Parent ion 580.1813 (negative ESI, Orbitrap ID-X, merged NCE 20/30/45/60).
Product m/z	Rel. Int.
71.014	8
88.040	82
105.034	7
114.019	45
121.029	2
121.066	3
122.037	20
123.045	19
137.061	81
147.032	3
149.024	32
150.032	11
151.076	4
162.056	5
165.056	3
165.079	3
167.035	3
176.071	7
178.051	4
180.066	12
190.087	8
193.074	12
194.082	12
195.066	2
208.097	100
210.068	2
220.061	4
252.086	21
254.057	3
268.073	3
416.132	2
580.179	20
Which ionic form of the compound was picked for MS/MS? [M-H]-
What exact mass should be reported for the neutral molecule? 581.1897
Elemental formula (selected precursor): C30H30NO11-
Can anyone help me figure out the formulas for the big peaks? 252.086 C12H14NO5-, 208.097 C11H14NO3-, 149.024 C8H5O3-, 137.061 C8H9O2-, 123.045 C7H7O2-, 122.037 C7H6O2-, 114.019 C4H4NO3-, 88.040 C3H6NO2-
Ion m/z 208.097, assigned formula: C11H14NO3-
Which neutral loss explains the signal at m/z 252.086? C18H16O6
Formula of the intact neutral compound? C30H31NO11
rdbe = 16
Q: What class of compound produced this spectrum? Phenylpropanoids and polyketides > Depsides and depsidones
Functional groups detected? carboxylic acid, ester, amide, phenol, methoxy, benzene ring
What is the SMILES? COc1cc(C)c(C(=O)Oc2cc(C)c(C(=O)Oc3cc(C)c(C(=O)NC(C)C(=O)O)c(O)c3)c(OC)c2)c(OC)c1
What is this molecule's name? Amidepsine E
